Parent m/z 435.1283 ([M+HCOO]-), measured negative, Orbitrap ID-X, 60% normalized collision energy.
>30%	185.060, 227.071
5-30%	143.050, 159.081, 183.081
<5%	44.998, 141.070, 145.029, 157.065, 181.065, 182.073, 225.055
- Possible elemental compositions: C17H14N10O2 (-0.1 ppm), C10H24Cl2N8O4 (+0.9 ppm), C18H21F3O6 (+2.8 ppm), C18H24F2O5S (-3.0 ppm), C20H22O8 (-3.5 ppm); 72 CHNOPSFCl formulas within 5 ppm
- Formula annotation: C20H22O8
- Which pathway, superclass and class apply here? Shikimates and Phenylpropanoids / Stilbenoids
- Can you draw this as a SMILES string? OC1C(Oc2cc(O)cc(C=Cc3ccc(O)cc3)c2)OC(CO)C(O)C1O
- Identified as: Resveratrol 3-Glucoside
- Occurs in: Vitis vinifera, Picea sitchensis, Picea obovata, Picea koraiensis, among others
